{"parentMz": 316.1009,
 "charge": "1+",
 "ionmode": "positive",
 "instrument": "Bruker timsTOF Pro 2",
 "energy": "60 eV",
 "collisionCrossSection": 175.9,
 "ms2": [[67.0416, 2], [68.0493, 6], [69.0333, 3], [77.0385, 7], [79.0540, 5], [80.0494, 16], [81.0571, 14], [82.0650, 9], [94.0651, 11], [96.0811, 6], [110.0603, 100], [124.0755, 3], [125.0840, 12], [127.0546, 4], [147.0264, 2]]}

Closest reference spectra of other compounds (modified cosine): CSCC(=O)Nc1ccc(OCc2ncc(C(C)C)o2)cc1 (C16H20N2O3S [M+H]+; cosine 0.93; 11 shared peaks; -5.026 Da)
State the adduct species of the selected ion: [M+H]+
Neutral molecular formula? C17H17NO3S
Signature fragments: 77.0385 = phenyl
Structure, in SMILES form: CC(C)c1cnc(CS(=O)(=O)c2ccc3ccccc3c2)o1
